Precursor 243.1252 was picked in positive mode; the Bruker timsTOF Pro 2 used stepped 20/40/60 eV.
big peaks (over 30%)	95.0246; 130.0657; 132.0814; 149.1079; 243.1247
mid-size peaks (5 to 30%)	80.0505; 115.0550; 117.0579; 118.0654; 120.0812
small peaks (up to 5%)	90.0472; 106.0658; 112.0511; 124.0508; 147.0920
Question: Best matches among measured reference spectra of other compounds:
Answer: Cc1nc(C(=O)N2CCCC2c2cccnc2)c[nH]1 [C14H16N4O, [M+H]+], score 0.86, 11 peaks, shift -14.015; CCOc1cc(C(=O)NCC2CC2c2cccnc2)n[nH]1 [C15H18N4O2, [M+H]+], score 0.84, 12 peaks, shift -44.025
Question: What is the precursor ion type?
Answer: [M+H]+
Question: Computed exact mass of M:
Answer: 242.1168
Question: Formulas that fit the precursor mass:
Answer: C5H16ClFN8 (+3.6 ppm), C13H14N4O (+4.8 ppm), C9H19FO6 (+5.6 ppm), C13H22S2 (+6.7 ppm), C9H20ClFN2O2 (-7.5 ppm); 11 CHNOPSFCl formulas within 10 ppm
Question: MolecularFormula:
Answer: C13H14N4O
Question: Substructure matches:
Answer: amide; pyridine; pyrrolidine; imidazole
Question: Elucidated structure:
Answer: O=C(c1cnc[nH]1)N1CCCC1c1cccnc1
